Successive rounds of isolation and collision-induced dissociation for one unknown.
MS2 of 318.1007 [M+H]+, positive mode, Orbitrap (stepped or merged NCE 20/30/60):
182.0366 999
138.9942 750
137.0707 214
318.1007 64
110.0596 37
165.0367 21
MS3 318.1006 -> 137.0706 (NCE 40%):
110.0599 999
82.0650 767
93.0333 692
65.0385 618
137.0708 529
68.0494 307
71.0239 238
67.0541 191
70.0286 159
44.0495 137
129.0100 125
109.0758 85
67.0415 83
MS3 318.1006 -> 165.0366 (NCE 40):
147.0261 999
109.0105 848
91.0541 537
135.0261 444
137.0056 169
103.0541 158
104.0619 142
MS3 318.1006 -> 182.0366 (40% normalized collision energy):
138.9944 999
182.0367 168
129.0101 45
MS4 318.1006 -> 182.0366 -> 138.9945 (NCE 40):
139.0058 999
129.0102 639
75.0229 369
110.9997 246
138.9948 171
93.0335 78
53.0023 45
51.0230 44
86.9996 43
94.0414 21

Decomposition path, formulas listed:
C16H17ClN3O2+ -(C9H8ClNO)-> C7H9N2O+
C16H17ClN3O2+ -(C7H8N2O)-> C9H9ClNO+ -(C2H5N)-> C7H4ClO+
Formula	C16H16ClN3O2
Smiles	O=C(NCCn1cnc(C2CC2)cc1=O)c1ccc(Cl)cc1
